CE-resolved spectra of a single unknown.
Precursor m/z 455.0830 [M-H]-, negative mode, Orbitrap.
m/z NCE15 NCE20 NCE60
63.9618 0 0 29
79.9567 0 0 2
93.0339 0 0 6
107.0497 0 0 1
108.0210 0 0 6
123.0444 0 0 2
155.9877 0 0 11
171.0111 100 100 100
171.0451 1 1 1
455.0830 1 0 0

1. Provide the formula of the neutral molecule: C23H21ClN2O4S
2. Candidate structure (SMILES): COc1ccc(S(=O)(=O)N2CCCc3cc(NC(=O)c4ccccc4Cl)ccc32)cc1
